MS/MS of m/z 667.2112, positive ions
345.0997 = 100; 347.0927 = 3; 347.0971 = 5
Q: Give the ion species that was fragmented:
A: [2M+Na]+
Q: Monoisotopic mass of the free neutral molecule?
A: 322.1100
Q: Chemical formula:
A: C14H18N4O3S
Q: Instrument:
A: Bruker timsTOF Pro 2
Q: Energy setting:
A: 40 eV
